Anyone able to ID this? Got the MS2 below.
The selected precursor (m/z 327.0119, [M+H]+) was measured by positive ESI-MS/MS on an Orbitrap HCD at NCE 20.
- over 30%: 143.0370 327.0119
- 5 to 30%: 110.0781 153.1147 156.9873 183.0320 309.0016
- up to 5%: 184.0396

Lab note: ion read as [M+H]+, so M = 327.0119 - 1.0073 = 326.0046 Da.
Of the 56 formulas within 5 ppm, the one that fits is C14H12Cl2N2OS (-0.4 ppm, RDBE 9).
Annotated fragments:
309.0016 C14H11Cl2N2S+, loss of water (H2O)
183.0320 C8H8ClN2O+, loss of C6H5ClS
156.9873 C7H6ClS+, loss of C7H7ClN2O
143.0370 C6H8ClN2+, loss of C8H5ClOS
Fragment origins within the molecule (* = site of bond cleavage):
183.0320 *CC(=O)Nc1ccc(Cl)c(C)n1
156.9873 *CSc1ccc(Cl)cc1
143.0370 *Nc1ccc(Cl)c(C)n1
Output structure Cc1nc(NC(=O)CSc2ccc(Cl)cc2)ccc1Cl, formula C14H12Cl2N2OS.
